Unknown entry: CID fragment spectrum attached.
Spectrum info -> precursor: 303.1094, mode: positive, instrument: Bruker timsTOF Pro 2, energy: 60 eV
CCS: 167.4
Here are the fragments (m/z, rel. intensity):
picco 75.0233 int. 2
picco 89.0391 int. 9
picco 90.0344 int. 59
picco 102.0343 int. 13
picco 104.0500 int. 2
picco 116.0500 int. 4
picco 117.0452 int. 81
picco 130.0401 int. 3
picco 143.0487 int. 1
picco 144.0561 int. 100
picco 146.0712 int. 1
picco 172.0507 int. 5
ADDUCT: [M+H]+
FORMULA: C14H14N4O4
RDBE: 10
SMILES: O=C(O)C1COCCN1C(=O)c1cccc(-c2ncn[nH]2)c1
